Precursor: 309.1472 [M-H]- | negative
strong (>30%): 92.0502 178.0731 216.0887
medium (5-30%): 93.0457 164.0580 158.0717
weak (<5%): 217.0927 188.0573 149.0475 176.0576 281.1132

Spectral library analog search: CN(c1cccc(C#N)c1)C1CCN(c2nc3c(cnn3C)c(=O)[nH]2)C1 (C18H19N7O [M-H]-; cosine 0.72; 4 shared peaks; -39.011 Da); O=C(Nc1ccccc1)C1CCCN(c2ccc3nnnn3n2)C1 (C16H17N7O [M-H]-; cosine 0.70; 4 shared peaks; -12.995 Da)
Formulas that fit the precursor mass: C13H27O6P (-0.2 ppm), C16H18N6O (+0.9 ppm), C13H19FN6O2 (-2.8 ppm); 30 CHNOPSFCl formulas within 10 ppm
Which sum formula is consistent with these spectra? C16H18N6O
Formula, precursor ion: C16H17N6O-
Which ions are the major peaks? 216.0887 C10H10N5O-, 178.0731 C7H8N5O-, 164.0580 C6H6N5O-, 92.0502 C6H6N-
Proposed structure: Cn1ncc2c(=O)[nH]c(N3CCC(Nc4ccccc4)C3)nc21
Instrument: Bruker timsTOF Pro 2
Energy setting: 40 eV
Collision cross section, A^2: 178.7
